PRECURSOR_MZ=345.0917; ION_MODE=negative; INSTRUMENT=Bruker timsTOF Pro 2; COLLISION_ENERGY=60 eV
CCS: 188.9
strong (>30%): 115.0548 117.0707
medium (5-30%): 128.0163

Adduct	[M-H]-
Formula	C17H18N2O4S
Smiles	COCc1nc(C(=O)N2CC(C(=O)O)C(c3ccccc3)C2)cs1
Name	rac-(3R,4R)-1-[2-(methoxymethyl)-1,3-thiazole-4-carbonyl]-4-phenylpyrrolidine-3-carboxylic acid
